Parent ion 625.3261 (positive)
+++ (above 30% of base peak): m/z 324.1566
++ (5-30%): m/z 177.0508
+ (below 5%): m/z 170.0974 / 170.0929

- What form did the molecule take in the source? [2M+Na]+
- Determine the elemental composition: C18H23NO3
- Structure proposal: O=C(O)C1CCCC(C(=O)NCc2ccc(C3CC3)cc2)C1
- Which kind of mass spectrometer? Bruker timsTOF Pro 2
- CE: 40 eV
- CCS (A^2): 243.8
